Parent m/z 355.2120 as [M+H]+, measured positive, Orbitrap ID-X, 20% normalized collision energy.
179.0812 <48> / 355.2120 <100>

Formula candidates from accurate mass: C15H26F4N4O (+1.3 ppm), C13H23FN10O (+1.9 ppm), C20H26N4O2 (-2.4 ppm), C11H28FN8O2P (-2.7 ppm); 19 CHNOPSFCl formulas within 5 ppm. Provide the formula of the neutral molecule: C20H26N4O2. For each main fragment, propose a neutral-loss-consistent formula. 179.0812 C9H11N2O2+. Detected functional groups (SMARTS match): amide, aniline nitrogen, benzene ring, imidazole. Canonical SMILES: Cn1ccnc1C1OCCC1C(=O)N1CCCN(c2ccccc2)CC1.
